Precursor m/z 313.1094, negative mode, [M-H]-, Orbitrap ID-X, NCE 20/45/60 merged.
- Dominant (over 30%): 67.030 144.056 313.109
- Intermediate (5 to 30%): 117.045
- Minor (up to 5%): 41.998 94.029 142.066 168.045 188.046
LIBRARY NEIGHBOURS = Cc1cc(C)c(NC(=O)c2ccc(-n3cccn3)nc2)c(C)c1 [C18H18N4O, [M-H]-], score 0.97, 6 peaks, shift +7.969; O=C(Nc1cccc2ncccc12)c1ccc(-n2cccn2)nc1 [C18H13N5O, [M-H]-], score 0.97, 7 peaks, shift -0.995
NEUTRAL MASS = 314.1168
FORMULA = C19H14N4O
FRAGMENTS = 144.056 C8H6N3-, 67.030 C3H3N2-
DIAGNOSTIC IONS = 41.998 = cyanate
GROUPS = amide; benzene ring; pyridine; pyrazole
NAME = N-(2-naphthyl)-6-(1H-pyrazol-1-yl)nicotinamide
SMILES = c1(NC(=O)c2ccc(-n3cccn3)nc2)ccc2ccccc2c1
